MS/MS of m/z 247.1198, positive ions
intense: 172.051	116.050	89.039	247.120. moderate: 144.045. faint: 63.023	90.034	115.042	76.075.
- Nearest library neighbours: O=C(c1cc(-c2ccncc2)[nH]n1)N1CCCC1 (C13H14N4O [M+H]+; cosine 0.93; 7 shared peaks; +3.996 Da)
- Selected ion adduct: [M+H]+
- Elemental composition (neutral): C12H14N4O2
- Give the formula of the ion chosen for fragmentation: C12H15N4O2+
- Which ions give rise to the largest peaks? 172.051 C9H6N3O+
- Name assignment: N-(3-hydroxypropyl)-5-(pyridin-4-yl)-1H-pyrazole-3-carboxamide
- Assigned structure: O=C(NCCCO)c1cc(-c2ccncc2)[nH]n1
- Instrument: Bruker timsTOF Pro 2
- Collision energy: 20/40/60 eV combined
- CCS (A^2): 162.0
